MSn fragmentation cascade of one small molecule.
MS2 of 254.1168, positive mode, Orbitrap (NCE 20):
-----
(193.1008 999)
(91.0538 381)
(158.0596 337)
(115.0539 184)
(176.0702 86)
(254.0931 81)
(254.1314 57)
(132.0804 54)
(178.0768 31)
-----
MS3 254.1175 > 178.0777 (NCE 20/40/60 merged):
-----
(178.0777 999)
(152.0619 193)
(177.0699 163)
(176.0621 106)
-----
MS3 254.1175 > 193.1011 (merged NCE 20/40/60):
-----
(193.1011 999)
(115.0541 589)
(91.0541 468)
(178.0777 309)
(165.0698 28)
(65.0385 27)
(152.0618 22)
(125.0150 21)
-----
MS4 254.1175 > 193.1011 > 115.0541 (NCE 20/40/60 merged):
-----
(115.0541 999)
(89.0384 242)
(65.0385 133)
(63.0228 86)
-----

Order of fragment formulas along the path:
C16H16NO2+ -(C2H6NO2)-> C14H10+
C16H16NO2+ -(CH3NO2)-> C15H13+ -(C6H6)-> C9H7+
- The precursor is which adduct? [M+H]+
- Chemical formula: C16H15NO2
- 2D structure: O=C1NC(C(c2ccccc2)c2ccccc2)CO1
